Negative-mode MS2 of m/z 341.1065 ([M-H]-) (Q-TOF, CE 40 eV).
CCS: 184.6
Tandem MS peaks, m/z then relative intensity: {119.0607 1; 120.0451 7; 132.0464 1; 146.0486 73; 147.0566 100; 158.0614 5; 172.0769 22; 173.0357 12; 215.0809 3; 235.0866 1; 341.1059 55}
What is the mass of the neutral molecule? 342.1135
Formula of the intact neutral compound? C19H19ClN2O2
IHD? 11
Functional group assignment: amide, lactam, benzene ring, aryl chloride
Structure, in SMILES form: CC(CC(=O)Nc1ccc2c(c1)CC(=O)N2)Cc1ccc(Cl)cc1
